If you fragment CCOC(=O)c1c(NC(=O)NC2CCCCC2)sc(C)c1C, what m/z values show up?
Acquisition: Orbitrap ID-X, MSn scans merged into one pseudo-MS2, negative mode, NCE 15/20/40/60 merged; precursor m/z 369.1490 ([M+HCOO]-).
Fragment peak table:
Big peaks (above 30% of base peak)	152.017 [C7H6NOS-],198.059 [C9H12NO2S-],323.143 [C16H23N2O3S-]
Mid-size peaks (5-30%)	44.998 [CHO2-],124.023 [C6H6NS-],125.007 [C6H5OS-]
Small peaks (below 5%)	118.030
